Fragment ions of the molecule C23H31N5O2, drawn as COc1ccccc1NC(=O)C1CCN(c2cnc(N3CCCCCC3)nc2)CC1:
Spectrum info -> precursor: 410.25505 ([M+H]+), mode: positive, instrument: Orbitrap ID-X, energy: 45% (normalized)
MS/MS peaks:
**big peaks, > 30 %** 259.19131 [C15H23N4+],287.18662 [C16H23N4O+]
**mid-size peaks, 5–30 %** 69.06960 [C5H9+],135.09135,178.13367 [C10H16N3+],205.14430 [C11H17N4+],286.15527,410.25458 [C23H32N5O2+]
**small peaks, ≤ 5 %** 82.06480 [C5H8N+],124.07530 [C7H10NO+],125.10716,163.08621,190.13358 [C11H16N3+],203.12843 [C11H15N4+],217.14441 [C12H17N4+],259.15762
